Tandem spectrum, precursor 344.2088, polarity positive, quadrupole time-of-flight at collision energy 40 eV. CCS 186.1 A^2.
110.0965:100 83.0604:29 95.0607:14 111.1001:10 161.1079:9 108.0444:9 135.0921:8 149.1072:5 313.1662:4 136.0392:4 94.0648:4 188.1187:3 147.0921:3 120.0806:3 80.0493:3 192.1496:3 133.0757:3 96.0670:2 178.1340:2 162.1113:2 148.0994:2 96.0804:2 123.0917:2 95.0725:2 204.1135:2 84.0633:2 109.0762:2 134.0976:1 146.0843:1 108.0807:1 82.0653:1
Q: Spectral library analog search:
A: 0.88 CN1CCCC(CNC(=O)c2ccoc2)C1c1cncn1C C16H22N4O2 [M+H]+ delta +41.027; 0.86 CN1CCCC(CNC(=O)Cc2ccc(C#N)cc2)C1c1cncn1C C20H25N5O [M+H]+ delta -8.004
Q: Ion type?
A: [M+H]+
Q: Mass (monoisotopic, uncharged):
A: 343.2008
Q: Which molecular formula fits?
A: C18H25N5O2
Q: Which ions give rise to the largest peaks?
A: 161.1079 C10H13N2+, 110.0965 C7H12N+, 108.0444 C6H6NO+, 95.0607 C5H7N2+, 83.0604 C4H7N2+
Q: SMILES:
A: CN1CCCC(CNC(=O)c2cc(C3CC3)no2)C1c1cncn1C
